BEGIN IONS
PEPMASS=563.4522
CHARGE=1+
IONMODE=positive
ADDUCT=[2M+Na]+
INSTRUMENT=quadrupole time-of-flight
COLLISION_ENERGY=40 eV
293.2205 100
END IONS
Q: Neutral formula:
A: C15H30N2O2
